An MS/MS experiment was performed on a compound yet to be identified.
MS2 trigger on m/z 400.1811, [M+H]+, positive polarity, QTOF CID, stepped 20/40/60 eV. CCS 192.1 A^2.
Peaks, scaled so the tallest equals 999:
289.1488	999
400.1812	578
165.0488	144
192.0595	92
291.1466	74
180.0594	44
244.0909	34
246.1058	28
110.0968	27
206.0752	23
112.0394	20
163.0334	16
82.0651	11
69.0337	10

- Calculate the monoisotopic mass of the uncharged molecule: 399.1729
- Precursor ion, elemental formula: C20H26N5O2S+
- Major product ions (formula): 289.1488 C15H21N4S+, 244.0909 C13H14N3S+, 192.0595 C9H10N3S+, 180.0594 C8H10N3S+, 165.0488 C8H9N2S+
- Which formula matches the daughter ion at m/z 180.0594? C8H10N3S+
- The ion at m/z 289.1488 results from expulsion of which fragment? C5H5NO2
- Molecular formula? C20H25N5O2S
- Equivalents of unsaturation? 11
- Which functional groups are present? amide, lactam, pyrrolidine, thiophene, pyrimidine
- Canonical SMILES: CCc1cc2c(N3CC4CN(C(=O)C5CCNC5=O)CC4(C)C3)ncnc2s1
